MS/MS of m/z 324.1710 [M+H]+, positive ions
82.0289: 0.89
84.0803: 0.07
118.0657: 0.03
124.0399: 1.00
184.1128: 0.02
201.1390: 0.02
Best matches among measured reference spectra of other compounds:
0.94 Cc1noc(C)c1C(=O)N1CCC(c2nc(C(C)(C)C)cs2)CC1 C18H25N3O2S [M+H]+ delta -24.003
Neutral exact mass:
323.1634
What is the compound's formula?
C19H21N3O2
Annotated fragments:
124.0399 C6H6NO2+; 84.0803 C5H10N+; 82.0289 C4H4NO+
Diagnostic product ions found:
84.0803 = tetrahydropyridinium (piperidine type)
Ring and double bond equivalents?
11
Contained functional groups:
amide; benzene ring; indole; piperidine
Structure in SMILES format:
Cc1noc(C)c1C(=O)N1CCC(c2c[nH]c3ccccc23)CC1
Instrument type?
Bruker timsTOF Pro 2
Which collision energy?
40 eV
CCS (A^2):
182.6
